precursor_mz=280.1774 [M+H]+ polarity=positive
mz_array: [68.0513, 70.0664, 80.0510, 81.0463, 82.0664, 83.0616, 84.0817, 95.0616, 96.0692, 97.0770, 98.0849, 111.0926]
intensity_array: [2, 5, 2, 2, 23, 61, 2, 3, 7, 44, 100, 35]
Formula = C13H21N5O2
Fragments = 98.0849 C5H10N2+; 97.0770 C5H9N2+; 83.0616 C4H7N2+
Rdbe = 6
Groups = amide, tertiary amine, piperazine
Smiles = C=CCNC(=O)CN1CCN(Cc2nnc(C)o2)CC1
Name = 2-{4-[(5-methyl-1,3,4-oxadiazol-2-yl)methyl]piperazin-1-yl}-N-(prop-2-en-1-yl)acetamide
Instrument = Bruker timsTOF Pro 2
Collision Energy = 60 eV
Ccs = 169.5
